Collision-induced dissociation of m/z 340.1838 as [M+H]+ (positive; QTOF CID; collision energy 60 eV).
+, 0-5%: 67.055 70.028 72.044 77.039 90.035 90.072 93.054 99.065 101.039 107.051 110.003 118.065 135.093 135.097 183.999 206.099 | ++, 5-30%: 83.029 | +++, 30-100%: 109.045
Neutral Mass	339.1758
Formula	C17H23F2N3O2
Diagnostic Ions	109.045 = fluorobenzyl
Groups	amide; urea; benzene ring; aryl fluoride
Smiles	C(=O)(NCCF)C(C)NC(=O)NCC1(c2ccc(F)cc2)CCC1
Name	N-(2-fluoroethyl)-2-[({[1-(4-fluorophenyl)cyclobutyl]methyl}carbamoyl)amino]propanamide
